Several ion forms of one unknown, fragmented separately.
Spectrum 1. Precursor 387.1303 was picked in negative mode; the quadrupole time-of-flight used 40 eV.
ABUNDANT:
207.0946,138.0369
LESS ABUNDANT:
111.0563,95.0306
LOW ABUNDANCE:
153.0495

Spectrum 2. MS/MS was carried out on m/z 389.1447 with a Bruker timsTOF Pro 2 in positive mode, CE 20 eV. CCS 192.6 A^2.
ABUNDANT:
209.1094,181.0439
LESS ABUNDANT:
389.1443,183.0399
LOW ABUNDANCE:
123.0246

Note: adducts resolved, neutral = 388.1376 from 387.1303 as [M-H]-; 388.1374 from 389.1447 as [M+H]+.
What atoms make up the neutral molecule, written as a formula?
C19H21FN4O2S
List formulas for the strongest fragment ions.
from the [M+H]+ precursor, 209.1094 C11H14FN2O+
Annotated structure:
O=C(Nc1nc2c(s1)CCCC2)N1CCN(C(=O)c2ccc(F)cc2)CC1
